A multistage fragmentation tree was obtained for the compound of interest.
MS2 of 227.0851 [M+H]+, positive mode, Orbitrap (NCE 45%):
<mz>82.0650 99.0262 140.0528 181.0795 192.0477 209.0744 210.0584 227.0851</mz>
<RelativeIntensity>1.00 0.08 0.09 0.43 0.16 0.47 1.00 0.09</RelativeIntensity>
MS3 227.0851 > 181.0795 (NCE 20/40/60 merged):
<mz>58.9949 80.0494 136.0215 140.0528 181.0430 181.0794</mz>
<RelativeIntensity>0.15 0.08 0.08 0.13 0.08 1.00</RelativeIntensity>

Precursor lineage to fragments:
C10H15N2O2S+ -(CH2O2)-> C9H13N2S+
Formula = C10H14N2O2S
Smiles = O=C(O)c1csc(CC2CCNCC2)n1
